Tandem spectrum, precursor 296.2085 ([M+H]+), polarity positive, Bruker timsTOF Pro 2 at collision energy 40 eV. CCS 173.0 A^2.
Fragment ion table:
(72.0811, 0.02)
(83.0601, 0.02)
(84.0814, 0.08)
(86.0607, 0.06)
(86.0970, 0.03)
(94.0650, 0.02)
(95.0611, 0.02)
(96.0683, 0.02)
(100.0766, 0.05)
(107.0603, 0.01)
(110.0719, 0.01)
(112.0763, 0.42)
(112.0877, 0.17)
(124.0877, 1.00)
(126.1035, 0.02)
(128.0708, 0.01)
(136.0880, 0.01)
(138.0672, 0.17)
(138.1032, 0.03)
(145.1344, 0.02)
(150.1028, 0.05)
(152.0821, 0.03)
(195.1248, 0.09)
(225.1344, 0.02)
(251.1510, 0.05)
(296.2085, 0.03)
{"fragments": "195.1248 C9H15N4O+; 138.0672 C6H8N3O+; 124.0877 C6H10N3+; 112.0877 C5H10N3+; 112.0763 C6H10NO+", "diagnostic_ions": "100.0766 = methylene-morpholinium", "formula": "C14H25N5O2", "rdbe": "5", "smiles": "Cc1cc(NC(=O)CN2CCOC(CN(C)C)C2)n(C)n1"}
